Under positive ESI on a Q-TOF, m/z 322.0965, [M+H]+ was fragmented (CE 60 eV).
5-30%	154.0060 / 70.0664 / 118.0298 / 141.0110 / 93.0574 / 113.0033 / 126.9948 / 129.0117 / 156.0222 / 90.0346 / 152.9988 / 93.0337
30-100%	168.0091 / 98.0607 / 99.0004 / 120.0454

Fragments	168.0091 C10H2NO2+, 120.0454 C7H6NO+, 99.0004 C5H4Cl+, 98.0607 C5H8NO+, 70.0664 C4H8N+
Formula	C15H16ClN3O3
Smiles	c1(CC2CCCC(=O)N2)nc(-c2cccc(Cl)c2OC)no1
Name	6-{[3-(3-chloro-2-methoxyphenyl)-1,2,4-oxadiazol-5-yl]methyl}piperidin-2-one
